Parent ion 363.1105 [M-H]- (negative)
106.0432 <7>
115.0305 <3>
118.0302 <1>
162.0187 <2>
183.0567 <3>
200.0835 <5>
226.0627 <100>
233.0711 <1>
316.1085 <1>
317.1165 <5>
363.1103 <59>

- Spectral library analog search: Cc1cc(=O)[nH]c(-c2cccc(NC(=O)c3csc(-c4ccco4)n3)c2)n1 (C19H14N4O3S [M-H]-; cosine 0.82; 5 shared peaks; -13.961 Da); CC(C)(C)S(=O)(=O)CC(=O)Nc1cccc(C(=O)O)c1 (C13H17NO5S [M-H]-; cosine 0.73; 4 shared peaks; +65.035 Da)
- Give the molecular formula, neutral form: C19H16N4O4
- Which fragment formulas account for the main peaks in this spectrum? 317.1165 C19H15N3O2-, 226.0627 C12H8N3O2-, 200.0835 C11H10N3O-
- Structure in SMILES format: Cc1cc(=O)[nH]c(-c2cccc(NC(=O)c3cccc(C)c3[N+](=O)[O-])c2)n1
- Which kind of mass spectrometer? Bruker timsTOF Pro 2
- Collision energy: stepped 20/40/60 eV
- CCS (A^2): 192.4
